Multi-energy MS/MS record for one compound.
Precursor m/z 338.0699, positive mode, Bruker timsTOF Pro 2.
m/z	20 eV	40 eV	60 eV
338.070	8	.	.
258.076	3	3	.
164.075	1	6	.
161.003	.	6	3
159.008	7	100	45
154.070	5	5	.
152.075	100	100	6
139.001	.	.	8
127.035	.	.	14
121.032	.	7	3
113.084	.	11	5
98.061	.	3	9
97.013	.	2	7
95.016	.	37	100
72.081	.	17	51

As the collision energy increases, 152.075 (C5H14NO2S+) gives way to 95.016 (C2H7O2S+) as the dominant ion.
Which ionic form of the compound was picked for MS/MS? [M+H]+. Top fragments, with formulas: 152.075 C5H14NO2S+; 113.084 C6H11NO+; 95.016 C2H7O2S+; 72.081 C4H10N+. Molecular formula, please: C13H17F2NO3S2. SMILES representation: CC(CS(C)(=O)=O)N(C)C(=O)CSc1ccc(F)c(F)c1.
